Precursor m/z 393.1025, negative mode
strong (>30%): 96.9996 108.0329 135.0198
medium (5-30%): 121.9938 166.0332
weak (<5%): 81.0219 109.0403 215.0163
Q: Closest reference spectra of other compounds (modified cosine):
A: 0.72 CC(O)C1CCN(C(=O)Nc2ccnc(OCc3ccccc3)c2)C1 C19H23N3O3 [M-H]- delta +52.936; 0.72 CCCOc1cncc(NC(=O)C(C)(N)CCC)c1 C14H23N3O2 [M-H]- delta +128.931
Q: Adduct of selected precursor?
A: [M-H]-
Q: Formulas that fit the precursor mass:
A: C20H18N4O3S (-0.5 ppm), C17H16F2N4O5 (+2.3 ppm), C16H27Cl2F3OS (-3.6 ppm); 186 CHNOPSFCl formulas within 10 ppm
Q: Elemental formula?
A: C20H18N4O3S
Q: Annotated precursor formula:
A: C20H17N4O3S-
Q: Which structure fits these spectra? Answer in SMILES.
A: O=C(Nc1ncccc1OCc1ccncc1)c1ccc(NC(=O)C2CC2)s1
Q: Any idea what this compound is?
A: 5-cyclopropaneamido-N-{3-[(pyridin-4-yl)methoxy]pyridin-2-yl}thiophene-2-carboxamide
Q: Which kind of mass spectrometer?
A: Bruker timsTOF Pro 2
Q: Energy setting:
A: 60 eV
Q: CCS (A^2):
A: 198.1
